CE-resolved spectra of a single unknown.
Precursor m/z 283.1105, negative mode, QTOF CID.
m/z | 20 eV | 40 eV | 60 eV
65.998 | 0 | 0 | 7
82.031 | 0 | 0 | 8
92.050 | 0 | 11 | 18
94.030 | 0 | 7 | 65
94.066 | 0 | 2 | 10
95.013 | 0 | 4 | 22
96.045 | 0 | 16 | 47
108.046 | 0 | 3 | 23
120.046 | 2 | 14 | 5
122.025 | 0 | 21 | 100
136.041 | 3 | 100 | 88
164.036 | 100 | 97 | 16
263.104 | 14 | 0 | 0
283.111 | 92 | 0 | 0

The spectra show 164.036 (C8H6NO3-) as the strongest signal at low energy, with 122.025 (C6H4NO2-) taking its place at high energy.
{"adduct": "[M-H]-", "fragments": "263.104 C13H15N2O4-, 164.036 C8H6NO3-, 136.041 C7H6NO2-, 122.025 C6H4NO2-, 120.046 C7H6NO-, 108.046 C6H6NO-, 96.045 C5H6NO-, 95.013 C5H3O2-", "formula": "C13H17FN2O4", "smiles": "Cc1cc(O)cc(=O)n1CC(=O)N1CC(F)CC1CO"}
